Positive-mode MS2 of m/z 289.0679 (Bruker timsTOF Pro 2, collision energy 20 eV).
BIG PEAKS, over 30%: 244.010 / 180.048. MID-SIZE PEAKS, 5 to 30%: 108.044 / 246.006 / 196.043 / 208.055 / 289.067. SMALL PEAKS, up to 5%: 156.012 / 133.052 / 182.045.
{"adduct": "[M+H]+", "neutral_mass": "288.0602", "candidate_formulas": "C11H16N2O3S2 (+1.4 ppm), C8H9FN6O5 (-4.2 ppm), C12H9FN6S (+4.4 ppm), C13H14F2O3S (-8.8 ppm), C15H12O6 (-9.6 ppm); 55 CHNOPSFCl formulas within 10 ppm", "formula": "C11H16N2O3S2", "smiles": "C(=O)(CSC)Nc1ccc(S(=O)(=O)N(C)C)cc1"}
